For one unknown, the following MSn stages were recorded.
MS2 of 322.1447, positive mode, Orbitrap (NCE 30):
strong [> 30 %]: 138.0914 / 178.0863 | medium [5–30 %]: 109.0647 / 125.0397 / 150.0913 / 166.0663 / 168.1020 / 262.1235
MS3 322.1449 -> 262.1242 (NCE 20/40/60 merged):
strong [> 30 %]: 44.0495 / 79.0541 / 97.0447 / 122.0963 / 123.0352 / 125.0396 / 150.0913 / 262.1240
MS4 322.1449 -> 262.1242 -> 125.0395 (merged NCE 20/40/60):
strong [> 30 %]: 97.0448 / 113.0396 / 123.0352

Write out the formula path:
C17H21FNO4+ -(C2H4O2)-> C15H17FNO2+ -(C8H11NO)-> C7H6FO+
{"adduct": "[M+H]+", "formula": "C17H20FNO4", "smiles": "COC(=O)C1CC12CCN(C(=O)COc1ccc(F)cc1)CC2"}
